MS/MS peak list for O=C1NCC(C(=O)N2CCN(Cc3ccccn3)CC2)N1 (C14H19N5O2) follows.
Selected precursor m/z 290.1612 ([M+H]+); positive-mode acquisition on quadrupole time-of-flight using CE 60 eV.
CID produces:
strong (>30%): 99.092 93.058 92.050 85.040
medium (5-30%): 135.092 84.069 80.050 70.066
